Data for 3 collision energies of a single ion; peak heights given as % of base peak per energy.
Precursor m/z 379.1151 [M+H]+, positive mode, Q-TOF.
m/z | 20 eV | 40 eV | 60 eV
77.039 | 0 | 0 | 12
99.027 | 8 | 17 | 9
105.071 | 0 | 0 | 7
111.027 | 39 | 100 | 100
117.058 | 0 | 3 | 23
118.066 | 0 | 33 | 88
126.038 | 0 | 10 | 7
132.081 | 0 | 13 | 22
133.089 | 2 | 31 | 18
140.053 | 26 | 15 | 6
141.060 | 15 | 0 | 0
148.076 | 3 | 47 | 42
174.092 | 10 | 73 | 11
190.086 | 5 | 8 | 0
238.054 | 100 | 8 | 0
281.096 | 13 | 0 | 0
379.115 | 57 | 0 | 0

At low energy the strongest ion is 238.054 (C11H12NO3S+), but at high energy 111.027 (C6H7S+) outgrows it.
FORMULA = C18H22N2O3S2
SMILES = CC(=O)N1c2ccc(S(=O)(=O)N(C)Cc3sccc3C)cc2CC1C
